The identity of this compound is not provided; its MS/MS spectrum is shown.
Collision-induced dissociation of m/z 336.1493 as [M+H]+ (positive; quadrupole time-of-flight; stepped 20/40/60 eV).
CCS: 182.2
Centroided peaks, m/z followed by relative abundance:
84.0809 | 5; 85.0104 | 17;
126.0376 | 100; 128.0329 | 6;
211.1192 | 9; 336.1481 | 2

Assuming [M+H]+, what neutral mass results? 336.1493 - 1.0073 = 335.1420 Da.
Taking C15H21N5O2S from the 46 candidates at 10 ppm (+1.3 ppm error, RDBE 8).
Fragment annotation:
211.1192 C9H15N4O2+, loss of C6H7NS
126.0376 C6H8NS+, loss of C9H14N4O2
84.0809 C5H10N+, loss of C10H12N4O2S; tetrahydropyridinium (piperidine type)
Suggested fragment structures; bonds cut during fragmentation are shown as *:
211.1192 *N1CCC(n2cc(C(=O)OC)nn2)CC1
126.0376 *Cc1sc(C)nc1C
84.0809 *C1CCN(*)CC1
Solution: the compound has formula C15H21N5O2S and SMILES COC(=O)c1cn(C2CCN(Cc3sc(C)nc3C)CC2)nn1.
